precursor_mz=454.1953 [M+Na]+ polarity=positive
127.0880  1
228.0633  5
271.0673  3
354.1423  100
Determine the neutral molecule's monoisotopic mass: 431.2056. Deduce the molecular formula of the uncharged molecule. C22H29N3O6. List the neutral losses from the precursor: C5H8O2 (a Boc group, as isobutene + CO2) to 354.1423. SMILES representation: c1(-c2cc(OC)ccc2OC)cc(C(=O)NC2CCCN(C(=O)OC(C)(C)C)C2)no1. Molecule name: tert-butyl (3R)-3-[5-(2,5-dimethoxyphenyl)-1,2-oxazole-3-amido]piperidine-1-carboxylate. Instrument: Bruker timsTOF Pro 2. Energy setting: 40 eV. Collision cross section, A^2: 211.5.
